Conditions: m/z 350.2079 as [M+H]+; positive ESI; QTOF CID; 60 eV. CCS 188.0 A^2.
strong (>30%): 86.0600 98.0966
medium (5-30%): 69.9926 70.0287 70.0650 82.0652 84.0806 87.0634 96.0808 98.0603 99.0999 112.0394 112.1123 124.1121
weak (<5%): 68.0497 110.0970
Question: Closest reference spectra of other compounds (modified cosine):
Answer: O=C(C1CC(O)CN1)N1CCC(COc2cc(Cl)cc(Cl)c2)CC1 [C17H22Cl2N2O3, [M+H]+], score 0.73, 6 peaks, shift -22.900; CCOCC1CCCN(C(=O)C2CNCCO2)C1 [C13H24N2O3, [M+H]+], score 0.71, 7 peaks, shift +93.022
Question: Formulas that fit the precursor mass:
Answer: C18H33ClFNS (0.0 ppm), C18H27N3O4 (+1.3 ppm), C15H31N3O4S (-8.3 ppm), C13H25F2N7O2 (-9.0 ppm); 28 CHNOPSFCl formulas within 10 ppm
Question: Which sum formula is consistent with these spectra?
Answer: C18H27N3O4
Question: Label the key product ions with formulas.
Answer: 98.0966 C6H12N+, 86.0600 C4H8NO+, 84.0806 C5H10N+, 70.0287 C3H4NO+, 69.9926 C2NO2+
Question: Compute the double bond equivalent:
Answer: 7
Question: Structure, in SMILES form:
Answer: C1CC(Oc2ccccc2OCC)CCN1CCCC(=O)NC(N)=O
